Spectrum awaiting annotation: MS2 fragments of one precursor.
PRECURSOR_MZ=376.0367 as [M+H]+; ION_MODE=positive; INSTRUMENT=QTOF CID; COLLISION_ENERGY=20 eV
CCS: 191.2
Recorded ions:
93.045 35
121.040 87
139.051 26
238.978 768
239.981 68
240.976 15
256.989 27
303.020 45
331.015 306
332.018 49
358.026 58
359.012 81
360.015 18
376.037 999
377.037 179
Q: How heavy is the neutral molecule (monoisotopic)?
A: 375.0290
Q: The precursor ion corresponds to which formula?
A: C16H12Cl2N5O2+
Q: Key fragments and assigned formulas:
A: 359.012 C16H9Cl2N4O2+; 358.026 C16H10Cl2N5O+; 331.015 C15H9Cl2N4O+; 303.020 C14H9Cl2N4+; 238.978 C10H5Cl2N2O+; 121.040 C6H5N2O+; 93.045 C5H5N2+
Q: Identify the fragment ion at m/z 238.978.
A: C10H5Cl2N2O+
Q: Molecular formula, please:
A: C16H11Cl2N5O2
Q: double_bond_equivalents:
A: 13
Q: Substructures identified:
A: amide, benzene ring, pyridine, pyrazole, aryl chloride
Q: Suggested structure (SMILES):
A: NC(=O)c1cccc(NC(=O)c2ccn(-c3ccc(Cl)c(Cl)c3)n2)n1
Q: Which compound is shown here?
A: 6-[1-(3,4-dichlorophenyl)-1H-pyrazole-3-amido]pyridine-2-carboxamide
